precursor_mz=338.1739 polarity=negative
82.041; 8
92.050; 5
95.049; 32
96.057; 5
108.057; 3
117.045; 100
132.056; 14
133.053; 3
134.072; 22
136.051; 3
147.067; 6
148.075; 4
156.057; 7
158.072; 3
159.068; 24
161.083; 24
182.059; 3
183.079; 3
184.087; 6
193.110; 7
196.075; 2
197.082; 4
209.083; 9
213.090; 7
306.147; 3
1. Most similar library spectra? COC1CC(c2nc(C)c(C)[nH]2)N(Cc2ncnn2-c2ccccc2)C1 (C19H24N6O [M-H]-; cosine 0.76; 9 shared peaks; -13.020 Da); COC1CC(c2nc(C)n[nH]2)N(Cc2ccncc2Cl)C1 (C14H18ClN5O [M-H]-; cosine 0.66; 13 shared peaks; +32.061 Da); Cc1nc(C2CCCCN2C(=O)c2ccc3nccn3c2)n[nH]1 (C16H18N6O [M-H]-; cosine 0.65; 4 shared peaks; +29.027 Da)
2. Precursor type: [M-H]-
3. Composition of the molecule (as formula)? C17H21N7O
4. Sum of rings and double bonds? 11
5. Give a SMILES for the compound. COC1CC(c2nc(C)n[nH]2)N(Cc2ncnn2-c2ccccc2)C1
6. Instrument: Bruker timsTOF Pro 2
7. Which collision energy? 40 eV
8. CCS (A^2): 179.0
